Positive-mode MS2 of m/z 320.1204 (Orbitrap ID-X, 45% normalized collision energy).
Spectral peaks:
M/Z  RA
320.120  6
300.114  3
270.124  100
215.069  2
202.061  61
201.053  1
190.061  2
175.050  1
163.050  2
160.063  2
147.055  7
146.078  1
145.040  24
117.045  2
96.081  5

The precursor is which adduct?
[M+H]+
Any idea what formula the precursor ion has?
C16H16F2N3O2+
Exercise: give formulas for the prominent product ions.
270.124 C15H16N3O2+, 202.061 C10H8N3O2+, 147.055 C8H7N2O+, 145.040 C8H5N2O+, 96.081 C6H10N+
Going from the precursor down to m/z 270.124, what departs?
CF2
Best-fit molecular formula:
C16H15F2N3O2
Please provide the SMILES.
FC1(F)CC12CCN(C(=O)c1cc3ccncc3c(=O)[nH]1)CC2
